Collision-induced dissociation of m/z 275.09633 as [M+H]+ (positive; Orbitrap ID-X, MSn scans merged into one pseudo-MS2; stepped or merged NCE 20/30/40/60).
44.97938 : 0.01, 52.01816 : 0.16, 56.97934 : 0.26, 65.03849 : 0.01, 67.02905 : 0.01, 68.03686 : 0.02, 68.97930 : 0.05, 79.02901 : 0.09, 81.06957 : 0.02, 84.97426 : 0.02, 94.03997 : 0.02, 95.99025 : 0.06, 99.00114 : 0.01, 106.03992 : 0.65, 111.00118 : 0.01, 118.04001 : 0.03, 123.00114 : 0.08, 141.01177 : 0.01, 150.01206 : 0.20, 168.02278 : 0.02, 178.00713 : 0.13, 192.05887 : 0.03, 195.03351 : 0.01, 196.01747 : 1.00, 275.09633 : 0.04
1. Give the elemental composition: C13H14N4OS
2. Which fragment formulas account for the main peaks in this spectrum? 178.00713 C7H4N3OS+, 150.01206 C6H4N3S+, 95.99025 C4H2NS+, 68.97930 C3HS+, 52.01816 C3H2N+
3. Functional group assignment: amide, imidazole, thiazole
4. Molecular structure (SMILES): C=CCN(C(=O)c1csc(-c2cnc[nH]2)n1)C1CC1
